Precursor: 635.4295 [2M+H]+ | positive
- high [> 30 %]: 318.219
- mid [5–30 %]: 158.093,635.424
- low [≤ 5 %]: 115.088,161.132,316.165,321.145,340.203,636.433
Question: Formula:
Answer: C18H27N3O2
Question: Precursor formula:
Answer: C36H55N6O4+
Question: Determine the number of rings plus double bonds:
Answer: 7
Question: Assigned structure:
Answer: CCC(CC)C(NC(=O)NCC1CCC(=O)N1)c1ccccc1
Question: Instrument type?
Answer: Bruker timsTOF Pro 2
Question: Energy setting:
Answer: 20 eV
Question: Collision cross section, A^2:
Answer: 254.7
